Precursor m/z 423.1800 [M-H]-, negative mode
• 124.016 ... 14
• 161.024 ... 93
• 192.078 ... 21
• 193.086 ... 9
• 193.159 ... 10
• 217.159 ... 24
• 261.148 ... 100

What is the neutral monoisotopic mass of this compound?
424.1886
Neutral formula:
C25H28O6
Label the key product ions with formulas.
261.148 C16H21O3-, 217.159 C15H21O-, 193.086 C11H13O3-, 192.078 C11H12O3-, 161.024 C9H5O3-
Ring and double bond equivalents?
12
Structure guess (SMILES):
CC(C)=CCc1c(O)c(CC=C(C)C)c2c(c1O)C(=O)C(c1ccc(O)cc1O)CO2
Which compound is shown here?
Orientanol E
Instrument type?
Orbitrap ID-X
Collision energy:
NCE 45
